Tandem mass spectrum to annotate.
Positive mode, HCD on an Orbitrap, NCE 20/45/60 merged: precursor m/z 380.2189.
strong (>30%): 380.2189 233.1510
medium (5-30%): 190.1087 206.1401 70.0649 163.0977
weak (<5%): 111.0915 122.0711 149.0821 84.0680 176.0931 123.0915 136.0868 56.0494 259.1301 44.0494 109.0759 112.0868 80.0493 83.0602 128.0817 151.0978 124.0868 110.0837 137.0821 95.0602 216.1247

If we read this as [M+H]+, the neutral should be 380.2189 - 1.0073 = 379.2116 Da.
Accurate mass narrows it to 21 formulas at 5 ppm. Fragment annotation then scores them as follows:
C20H25N7O -1.1 ppm, 99%
C22H28F3NO -1.8 ppm, 64%
C15H25F4N7 +2.3 ppm, 88%
C17H26FN7O2 -4.2 ppm, 100%
Parsimony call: C20H25N7O (-1.1 ppm, RDBE 12) beats C17H26FN7O2, which covers the fragments equally but needs more heteroatom kinds.
Here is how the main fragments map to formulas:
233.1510 C11H17N6+, loss of C9H9NO
206.1401 C10H16N5+, loss of C10H10N2O
190.1087 C9H12N5+, loss of C11H14N2O
70.0649 C4H8N+, loss of C16H18N6O
These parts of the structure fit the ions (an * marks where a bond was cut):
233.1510 *N1CCN(c2cnn3c(CC)nnc3c2)CC1
This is 4-{3-ETHYL-[1,2,4]TRIAZOLO[4,3-B]PYRIDAZIN-7-YL}-N-(4-ETHYLPHENYL)PIPERAZINE-1-CARBOXAMIDE (C20H25N7O): CCc1ccc(NC(=O)N2CCN(c3cnn4c(CC)nnc4c3)CC2)cc1
